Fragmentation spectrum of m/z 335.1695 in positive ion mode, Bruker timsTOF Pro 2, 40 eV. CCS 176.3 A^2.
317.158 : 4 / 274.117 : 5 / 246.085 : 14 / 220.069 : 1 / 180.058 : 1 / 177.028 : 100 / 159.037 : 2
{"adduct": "[M+H]+", "candidate_formulas": "C14H21F3N4O2 (+1.7 ppm), C18H29Cl2F (-2.4 ppm), C10H23N8O3P (-2.5 ppm), C14H27ClN4OS (+8.4 ppm); 38 CHNOPSFCl formulas within 10 ppm", "formula": "C14H21F3N4O2", "precursor_ion": "C14H22F3N4O2+", "fragments": "274.117 C12H15F3N3O+; 246.085 C10H11F3N3O+; 177.028 C6H4F3N2O+", "smiles": "Cn1cc(C(=O)N2CCN(CC(C)(C)O)CC2)c(C(F)(F)F)n1"}
